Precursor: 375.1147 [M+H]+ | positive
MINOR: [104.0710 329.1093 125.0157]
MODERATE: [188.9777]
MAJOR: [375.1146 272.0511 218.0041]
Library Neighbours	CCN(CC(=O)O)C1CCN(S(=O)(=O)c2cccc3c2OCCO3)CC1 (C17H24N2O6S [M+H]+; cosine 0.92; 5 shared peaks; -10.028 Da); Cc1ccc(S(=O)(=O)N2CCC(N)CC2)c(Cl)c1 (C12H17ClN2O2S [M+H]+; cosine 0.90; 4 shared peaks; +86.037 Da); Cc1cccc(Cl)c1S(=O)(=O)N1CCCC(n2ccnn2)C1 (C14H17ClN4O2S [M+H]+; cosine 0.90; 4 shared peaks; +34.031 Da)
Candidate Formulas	C14H17ClF2N6O2 (+1.2 ppm), C16H23ClN2O4S (+1.9 ppm), C19H19ClF4O (+3.7 ppm), C12H21F2N2O7P (+5.3 ppm), C9H15ClF4N10 (-8.4 ppm); 138 CHNOPSFCl formulas within 10 ppm
Formula	C16H23ClN2O4S
Precursor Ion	C16H24ClN2O4S+
Fragments	272.0511 C12H15ClNO2S+; 218.0041 C8H9ClNO2S+; 188.9777 C7H6ClO2S+; 104.0710 C4H10NO2+
Diagnostic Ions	125.0157 = chlorobenzyl
Groups	carboxylic acid, tertiary amine, sulfonamide, benzene ring, piperidine, aryl chloride
Smiles	CCN(CC(=O)O)C1CCN(S(=O)(=O)c2cccc(Cl)c2C)CC1
Name	2-{[1-(3-chloro-2-methylbenzenesulfonyl)piperidin-4-yl](ethyl)amino}acetic acid
Instrument	Bruker timsTOF Pro 2
Collision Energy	20 eV
Ccs	184.2
